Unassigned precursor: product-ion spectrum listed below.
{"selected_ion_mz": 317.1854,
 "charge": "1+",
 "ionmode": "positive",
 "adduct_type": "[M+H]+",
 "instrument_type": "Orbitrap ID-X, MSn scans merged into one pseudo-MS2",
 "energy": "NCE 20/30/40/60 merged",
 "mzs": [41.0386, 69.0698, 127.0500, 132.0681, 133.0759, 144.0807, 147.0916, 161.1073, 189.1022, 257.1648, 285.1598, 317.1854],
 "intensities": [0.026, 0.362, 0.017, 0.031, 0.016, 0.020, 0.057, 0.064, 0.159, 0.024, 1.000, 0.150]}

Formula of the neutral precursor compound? C18H24N2O3. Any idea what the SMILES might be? COCCN1C(=O)CCc2cc(NC(=O)C3CCCC3)ccc21. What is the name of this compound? N-[1-(2-METHOXYETHYL)-2-OXO-1,2,3,4-TETRAHYDROQUINOLIN-6-YL]CYCLOPENTANECARBOXAMIDE.
